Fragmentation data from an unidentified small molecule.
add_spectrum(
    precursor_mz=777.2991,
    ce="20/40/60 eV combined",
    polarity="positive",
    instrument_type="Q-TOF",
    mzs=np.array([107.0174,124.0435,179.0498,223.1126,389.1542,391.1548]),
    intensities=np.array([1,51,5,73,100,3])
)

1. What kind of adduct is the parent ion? [2M+H]+
2. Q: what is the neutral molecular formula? C20H24N2O4S
3. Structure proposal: CC1Cc2cc(-c3ccc(CNC(=O)NCCS(C)(=O)=O)cc3)ccc2O1
